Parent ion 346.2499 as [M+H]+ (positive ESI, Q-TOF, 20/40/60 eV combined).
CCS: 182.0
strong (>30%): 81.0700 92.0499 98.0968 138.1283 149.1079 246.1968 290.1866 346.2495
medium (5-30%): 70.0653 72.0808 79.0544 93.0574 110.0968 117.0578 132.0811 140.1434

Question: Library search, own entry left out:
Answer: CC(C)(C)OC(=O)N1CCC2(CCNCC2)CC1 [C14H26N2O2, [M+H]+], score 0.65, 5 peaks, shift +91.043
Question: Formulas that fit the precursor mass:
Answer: C19H36ClNO2 (-2.4 ppm), C20H31N3O2 (+2.9 ppm), C17H35N3O2S (-6.9 ppm), C13H28FN9O (+7.4 ppm), C18H30F3N3 (+10.0 ppm); 14 CHNOPSFCl formulas within 10 ppm
Question: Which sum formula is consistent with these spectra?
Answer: C20H31N3O2
Question: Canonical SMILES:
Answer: C(=O)(NC1CCC(CN(Cc2ccccn2)C2CC2)C1)OC(C)(C)C
